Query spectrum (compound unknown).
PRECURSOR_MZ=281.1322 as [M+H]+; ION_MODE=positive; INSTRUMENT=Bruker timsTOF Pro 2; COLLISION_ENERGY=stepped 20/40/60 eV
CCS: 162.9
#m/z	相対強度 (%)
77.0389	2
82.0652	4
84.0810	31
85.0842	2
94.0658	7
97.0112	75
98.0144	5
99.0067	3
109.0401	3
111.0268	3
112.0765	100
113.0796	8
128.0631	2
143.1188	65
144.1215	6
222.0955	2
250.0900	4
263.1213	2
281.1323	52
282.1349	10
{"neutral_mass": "280.1245", "diagnostic_ions": "84.0810 = tetrahydropyridinium (piperidine type)", "formula": "C14H20N2O2S", "groups": "amide, piperidine, thiophene", "smiles": "CNC(=O)C1CCN(C(=O)CCc2cccs2)CC1"}
